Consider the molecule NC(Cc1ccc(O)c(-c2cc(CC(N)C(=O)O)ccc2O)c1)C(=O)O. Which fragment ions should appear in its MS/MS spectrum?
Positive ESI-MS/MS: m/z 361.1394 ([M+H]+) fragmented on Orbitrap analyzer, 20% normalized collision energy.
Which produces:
{105.0699, 31} / {106.0733, 17} / {237.0914, 21} / {254.1178, 32} / {257.0751, 12} / {269.1289, 7}
{283.0969, 32} / {298.1078, 14} / {300.1234, 15} / {315.1343, 100} / {344.1132, 11} / {361.1390, 30}
